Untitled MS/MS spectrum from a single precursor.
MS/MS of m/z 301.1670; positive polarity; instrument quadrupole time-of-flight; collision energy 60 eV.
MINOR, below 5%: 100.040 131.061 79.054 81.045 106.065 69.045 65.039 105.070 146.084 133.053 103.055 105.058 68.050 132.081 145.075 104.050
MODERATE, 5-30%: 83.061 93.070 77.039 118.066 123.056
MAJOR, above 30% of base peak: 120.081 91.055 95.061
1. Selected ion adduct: [M+H]+
2. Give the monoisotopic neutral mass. 300.1586
3. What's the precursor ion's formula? C16H21N4O2+
4. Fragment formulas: 123.056 C6H7N2O+; 120.081 C8H10N+; 118.066 C8H8N+; 95.061 C5H7N2+; 93.070 C7H9+; 91.055 C7H7+; 83.061 C4H7N2+; 77.039 C6H5+
5. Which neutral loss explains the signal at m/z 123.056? C10H14N2O
6. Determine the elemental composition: C16H20N4O2
7. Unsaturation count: 9
8. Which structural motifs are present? amide, benzene ring, imidazole
9. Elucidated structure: Cc1ccc(NC(=O)CN(C)C(=O)Cn2ccnc2C)cc1
10. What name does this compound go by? 2-[N-methyl-2-(2-methyl-1H-imidazol-1-yl)acetamido]-N-(4-methylphenyl)acetamide
